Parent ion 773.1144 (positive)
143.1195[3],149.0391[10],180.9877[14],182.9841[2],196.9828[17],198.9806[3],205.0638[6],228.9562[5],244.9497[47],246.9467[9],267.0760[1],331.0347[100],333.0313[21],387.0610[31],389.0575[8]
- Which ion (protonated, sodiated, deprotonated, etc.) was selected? [2M+H]+
- Predicted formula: C16H19ClN2O3S2
- Compound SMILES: N(C1CCN(C(=O)CC)C1)S(=O)(=O)c1c(C)sc2ccc(Cl)cc12
- Which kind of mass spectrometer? Bruker timsTOF Pro 2
- Which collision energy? 60 eV
- CCS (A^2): 255.6
